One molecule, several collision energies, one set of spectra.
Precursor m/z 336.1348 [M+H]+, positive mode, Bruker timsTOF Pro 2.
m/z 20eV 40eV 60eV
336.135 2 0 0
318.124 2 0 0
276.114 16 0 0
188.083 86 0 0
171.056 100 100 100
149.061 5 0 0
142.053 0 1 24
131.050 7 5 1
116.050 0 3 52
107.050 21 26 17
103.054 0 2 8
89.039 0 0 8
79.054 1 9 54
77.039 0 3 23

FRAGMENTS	276.114 C17H14N3O+; 188.083 C10H10N3O+; 171.056 C10H7N2O+; 142.053 C9H6N2+; 116.050 C8H6N+; 79.054 C6H7+; 77.039 C6H5+
FORMULA	C19H17N3O3
SMILES	O=C(O)CC(NC(=O)c1ccn(-c2ccccc2)n1)c1ccccc1
